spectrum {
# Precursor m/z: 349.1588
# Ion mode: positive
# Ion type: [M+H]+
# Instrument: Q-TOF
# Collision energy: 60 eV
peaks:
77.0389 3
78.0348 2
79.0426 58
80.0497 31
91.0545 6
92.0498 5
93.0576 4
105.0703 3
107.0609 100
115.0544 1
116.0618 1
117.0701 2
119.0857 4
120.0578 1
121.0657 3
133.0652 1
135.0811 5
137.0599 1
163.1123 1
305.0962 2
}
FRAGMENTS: 107.0609 C6H7N2+, 92.0498 C6H6N+, 91.0545 C7H7+, 80.0497 C5H6N+, 79.0426 C5H5N+
FORMULA: C18H24N2O3S
SMILES: c1(S(=O)(=O)NCc2cccnc2)cc(C(C)C)c(OCC)cc1C
